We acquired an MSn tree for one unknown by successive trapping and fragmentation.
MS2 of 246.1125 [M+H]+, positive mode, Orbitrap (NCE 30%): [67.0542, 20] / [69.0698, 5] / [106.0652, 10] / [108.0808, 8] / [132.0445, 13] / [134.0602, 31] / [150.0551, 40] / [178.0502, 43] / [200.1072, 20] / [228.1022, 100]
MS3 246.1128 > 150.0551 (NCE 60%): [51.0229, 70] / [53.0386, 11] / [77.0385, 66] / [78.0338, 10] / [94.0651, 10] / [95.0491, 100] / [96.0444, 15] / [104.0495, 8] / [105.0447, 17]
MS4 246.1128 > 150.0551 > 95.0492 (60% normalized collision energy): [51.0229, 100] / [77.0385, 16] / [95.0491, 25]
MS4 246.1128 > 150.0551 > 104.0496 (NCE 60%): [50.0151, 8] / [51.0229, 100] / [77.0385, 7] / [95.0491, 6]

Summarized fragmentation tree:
C14H16NO3+ -(C6H8O)-> C8H8NO2+ -(C2HNO)-> C6H7O+
C14H16NO3+ -(C6H8O)-> C8H8NO2+ -(CH2O2)-> C7H6N+
Question: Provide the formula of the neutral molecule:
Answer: C14H15NO3
Question: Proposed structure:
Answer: Cc1ccc(NC(=O)C2CC=CC2)cc1C(=O)O
